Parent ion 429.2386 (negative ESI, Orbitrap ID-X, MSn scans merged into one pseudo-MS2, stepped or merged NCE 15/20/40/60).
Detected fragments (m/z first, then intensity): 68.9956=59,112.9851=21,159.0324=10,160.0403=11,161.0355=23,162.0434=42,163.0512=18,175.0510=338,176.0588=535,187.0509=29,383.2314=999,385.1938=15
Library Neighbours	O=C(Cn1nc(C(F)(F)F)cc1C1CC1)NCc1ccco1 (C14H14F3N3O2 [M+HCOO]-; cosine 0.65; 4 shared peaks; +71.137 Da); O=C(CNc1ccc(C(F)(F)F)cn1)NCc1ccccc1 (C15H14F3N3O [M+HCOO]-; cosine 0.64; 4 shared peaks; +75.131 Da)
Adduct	[M+HCOO]-
Neutral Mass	384.2413
Candidate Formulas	C15H36N4O5S (-0.6 ppm), C21H34F2N2S (-1.8 ppm), C23H32N2O3 (-2.3 ppm), C14H34FN6O3P (-2.6 ppm), C15H34ClFN6O2 (-3.1 ppm); 22 CHNOPSFCl formulas within 5 ppm
Formula	C23H32N2O3
Fragments	176.0588 C9H8N2O2-, 175.0510 C9H7N2O2-, 162.0434 C8H6N2O2-
Class	Organoheterocyclic compounds > Isoindoles and derivatives > Isoindoles
Groups	phenol, alcohol, benzene ring
Smiles	CC1CCC2C(C)(C)C(O)CCC2(C)C12Cc1c(O)cc3c(c1O2)C(N)=NC3
